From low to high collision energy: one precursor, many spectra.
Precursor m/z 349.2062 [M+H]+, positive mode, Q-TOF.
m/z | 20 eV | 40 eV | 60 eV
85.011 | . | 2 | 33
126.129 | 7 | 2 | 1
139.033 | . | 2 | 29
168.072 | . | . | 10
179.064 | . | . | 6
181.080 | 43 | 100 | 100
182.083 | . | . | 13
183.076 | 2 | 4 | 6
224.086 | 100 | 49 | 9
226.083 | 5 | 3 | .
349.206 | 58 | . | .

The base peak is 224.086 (C10H14N3OS+) when the collision energy is low and 181.080 (C9H13N2S+) when it is high.
fragments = 224.086 C10H14N3OS+, 181.080 C9H13N2S+, 168.072 C8H12N2S+, 139.033 C6H7N2S+
formula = C18H28N4OS
smiles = O=C(NCCc1csc(N2CCCC2)n1)N1CCC2(CCCC2)C1
name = N-{2-[2-(pyrrolidin-1-yl)-1,3-thiazol-4-yl]ethyl}-2-azaspiro[4.4]nonane-2-carboxamide
